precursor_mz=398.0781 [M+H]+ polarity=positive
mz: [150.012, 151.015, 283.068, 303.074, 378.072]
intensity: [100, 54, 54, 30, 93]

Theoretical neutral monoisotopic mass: 397.0708. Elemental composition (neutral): C17H14F3N3O3S. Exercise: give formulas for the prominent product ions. 378.072 C17H14F2N3O3S+; 303.074 C16H10F3N2O+; 283.068 C16H9F2N2O+. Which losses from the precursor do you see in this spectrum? FH (hydrogen fluoride) to 378.072. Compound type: Azoles / Pyrazoles. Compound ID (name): Deracoxib. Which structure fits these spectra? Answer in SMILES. COc1ccc(-c2cc(C(F)F)nn2-c2ccc(S(N)(=O)=O)cc2)cc1F. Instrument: Orbitrap ID-X. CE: NCE 45%.
